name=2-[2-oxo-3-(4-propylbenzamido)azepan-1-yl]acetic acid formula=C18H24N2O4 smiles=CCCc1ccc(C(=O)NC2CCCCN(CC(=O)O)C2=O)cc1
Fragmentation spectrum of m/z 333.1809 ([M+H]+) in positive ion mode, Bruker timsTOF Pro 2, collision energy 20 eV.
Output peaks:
strong (>30%): 147.0809 [C10H11O+]
medium (5-30%): 113.1081 [C6H13N2+] 142.0868 [C7H12NO2+] 169.0976 [C8H13N2O2+] 259.1812 [C16H23N2O+] 315.1708 [C18H23N2O3+] 333.1815 [C18H25N2O4+]
weak (<5%): 287.1757 [C17H23N2O2+]
Ion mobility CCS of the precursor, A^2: 186.0
